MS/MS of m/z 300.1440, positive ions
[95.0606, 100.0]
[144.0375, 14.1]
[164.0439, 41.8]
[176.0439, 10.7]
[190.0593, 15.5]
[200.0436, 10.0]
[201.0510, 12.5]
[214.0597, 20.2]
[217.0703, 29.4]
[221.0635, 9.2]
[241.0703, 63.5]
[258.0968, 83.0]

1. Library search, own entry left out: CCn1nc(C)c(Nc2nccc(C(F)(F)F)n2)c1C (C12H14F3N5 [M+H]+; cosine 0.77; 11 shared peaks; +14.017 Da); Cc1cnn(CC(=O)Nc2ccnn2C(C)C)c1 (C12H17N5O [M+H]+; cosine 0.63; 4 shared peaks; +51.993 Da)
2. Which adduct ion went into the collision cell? [M+H]+
3. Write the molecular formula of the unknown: C13H16F3N5
4. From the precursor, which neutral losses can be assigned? C3H6 (propene) to 258.0968
5. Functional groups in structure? pyrazole, pyrimidine, trifluoromethyl
6. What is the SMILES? Cc1nn(C(C)C)c(C)c1Nc1nccc(C(F)(F)F)n1
7. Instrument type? Bruker timsTOF Pro 2
8. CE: 40 eV
9. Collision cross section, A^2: 165.3
